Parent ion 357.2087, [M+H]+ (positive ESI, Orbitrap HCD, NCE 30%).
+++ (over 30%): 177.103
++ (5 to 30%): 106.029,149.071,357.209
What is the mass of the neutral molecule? 356.2012. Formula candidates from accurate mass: C20H25FN4O (+0.5 ppm), C12H29FN6O3S (+2.3 ppm), C18H30FN2O2P (-4.1 ppm); 23 CHNOPSFCl formulas within 5 ppm. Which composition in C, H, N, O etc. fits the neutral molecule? C20H25FN4O. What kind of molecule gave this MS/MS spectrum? Diazinanes / Piperazines. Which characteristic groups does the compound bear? amide; tertiary amine; aniline nitrogen; benzene ring; pyridine; piperazine; aryl fluoride. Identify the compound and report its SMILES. CC(CCN1CCN(c2ccc(F)cc2)CC1)NC(=O)c1cccnc1. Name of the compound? Niaprazine.
